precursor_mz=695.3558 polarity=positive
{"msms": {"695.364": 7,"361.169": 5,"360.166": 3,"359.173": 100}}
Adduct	[2M+Na]+
Formula	C21H24N2O2
Instrument	Bruker timsTOF Pro 2
Collision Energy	20 eV
Ccs	264.6
